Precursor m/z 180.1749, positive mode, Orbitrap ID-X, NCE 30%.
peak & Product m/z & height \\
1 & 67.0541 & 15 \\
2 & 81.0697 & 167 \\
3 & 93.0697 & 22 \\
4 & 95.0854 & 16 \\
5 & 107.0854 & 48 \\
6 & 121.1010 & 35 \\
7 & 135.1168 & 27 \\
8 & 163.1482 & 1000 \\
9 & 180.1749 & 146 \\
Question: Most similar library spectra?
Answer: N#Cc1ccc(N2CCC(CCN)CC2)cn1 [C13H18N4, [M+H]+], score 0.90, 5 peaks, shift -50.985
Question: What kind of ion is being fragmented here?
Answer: [M+H]+
Question: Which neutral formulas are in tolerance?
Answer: C12H21N (+1.2 ppm)
Question: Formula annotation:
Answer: C12H21N
Question: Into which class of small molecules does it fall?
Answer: Organonitrogen compounds / Amines
Question: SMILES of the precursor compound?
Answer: CC(N)C12CC3CC(CC(C3)C1)C2
Question: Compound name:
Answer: rimantadine
